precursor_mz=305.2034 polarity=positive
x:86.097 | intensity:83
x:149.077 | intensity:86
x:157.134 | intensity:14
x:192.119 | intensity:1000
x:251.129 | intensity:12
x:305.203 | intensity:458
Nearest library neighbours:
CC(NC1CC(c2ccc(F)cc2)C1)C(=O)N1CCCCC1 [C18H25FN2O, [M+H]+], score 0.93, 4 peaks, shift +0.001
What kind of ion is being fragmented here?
[M+H]+
Candidate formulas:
C18H25FN2O (+3.4 ppm), C18H28N2S (-3.9 ppm), C8H23F3N8O (+4.7 ppm), C21H24N2 (+7.1 ppm), C17H33ClS (-9.9 ppm); 14 CHNOPSFCl formulas within 10 ppm
Deduce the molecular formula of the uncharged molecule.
C18H25FN2O
Determine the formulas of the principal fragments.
192.119 C12H15FN+; 149.077 C10H10F+; 86.097 C5H12N+
Which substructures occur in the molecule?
amide; secondary amine; benzene ring; piperidine; aryl fluoride
Report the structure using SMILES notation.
CC(NC1CC(c2ccccc2F)C1)C(=O)N1CCCCC1
Instrument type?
Bruker timsTOF Pro 2
Energy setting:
20 eV
Collision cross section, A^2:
177.4
